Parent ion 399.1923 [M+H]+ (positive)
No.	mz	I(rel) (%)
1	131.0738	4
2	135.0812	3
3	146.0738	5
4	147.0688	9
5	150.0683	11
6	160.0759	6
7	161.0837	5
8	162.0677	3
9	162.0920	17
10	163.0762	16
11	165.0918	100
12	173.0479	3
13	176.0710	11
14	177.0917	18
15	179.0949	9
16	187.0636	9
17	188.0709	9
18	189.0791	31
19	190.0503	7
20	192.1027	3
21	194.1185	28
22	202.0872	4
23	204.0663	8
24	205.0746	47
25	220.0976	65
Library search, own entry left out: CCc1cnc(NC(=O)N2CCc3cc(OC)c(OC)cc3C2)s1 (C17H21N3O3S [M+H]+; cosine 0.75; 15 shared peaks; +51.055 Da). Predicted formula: C22H26N2O5. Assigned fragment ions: 220.0976 C12H14NO3+; 194.1185 C11H16NO2+; 189.0791 C11H11NO2+; 177.0917 C11H13O2+; 176.0710 C10H10NO2+; 165.0918 C10H13O2+; 163.0762 C10H11O2+; 162.0920 C10H12NO+. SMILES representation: c12cc(OC)c(OC)cc1CN(C(=O)NCCc1ccc3c(c1)OCCO3)CC2. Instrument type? Bruker timsTOF Pro 2. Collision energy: 40 eV. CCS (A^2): 195.4.
